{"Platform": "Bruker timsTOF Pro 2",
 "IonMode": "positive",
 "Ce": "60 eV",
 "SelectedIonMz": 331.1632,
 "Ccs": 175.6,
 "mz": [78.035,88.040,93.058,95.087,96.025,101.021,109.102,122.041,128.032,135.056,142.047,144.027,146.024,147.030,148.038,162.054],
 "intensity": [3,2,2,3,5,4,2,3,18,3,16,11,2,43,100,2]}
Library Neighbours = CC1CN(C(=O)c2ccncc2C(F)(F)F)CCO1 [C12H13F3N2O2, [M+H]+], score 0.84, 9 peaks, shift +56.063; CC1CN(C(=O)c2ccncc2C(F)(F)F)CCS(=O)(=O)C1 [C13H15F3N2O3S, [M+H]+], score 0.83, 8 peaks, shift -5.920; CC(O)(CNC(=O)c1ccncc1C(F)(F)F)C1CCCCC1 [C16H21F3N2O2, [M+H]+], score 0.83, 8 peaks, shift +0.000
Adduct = [M+H]+
Formula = C16H21F3N2O2
Precursor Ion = C16H22F3N2O2+
Fragments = 148.038 C6H5F3N+; 147.030 C6H4F3N+; 95.087 C7H11+
Smiles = CN(CC1(O)CCCCCC1)C(=O)c1ccncc1C(F)(F)F
